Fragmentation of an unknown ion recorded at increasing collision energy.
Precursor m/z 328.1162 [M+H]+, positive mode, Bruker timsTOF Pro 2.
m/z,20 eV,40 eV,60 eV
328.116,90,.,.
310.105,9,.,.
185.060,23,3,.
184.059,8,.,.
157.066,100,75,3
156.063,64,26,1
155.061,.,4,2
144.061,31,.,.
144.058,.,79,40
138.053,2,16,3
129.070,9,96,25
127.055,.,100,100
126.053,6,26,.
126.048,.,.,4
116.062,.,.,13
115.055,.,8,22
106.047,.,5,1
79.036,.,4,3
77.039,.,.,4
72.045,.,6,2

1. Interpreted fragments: 156.063 C5H9F3NO+, 138.053 C5H7F3N+, 129.070 C10H9+, 127.055 C10H7+, 126.053 C4H7F3N+, 116.062 C9H8+, 115.055 C9H7+
2. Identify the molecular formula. C16H16F3NO3
3. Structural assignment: CC(O)(CNC(=O)COc1ccc2ccccc2c1)C(F)(F)F
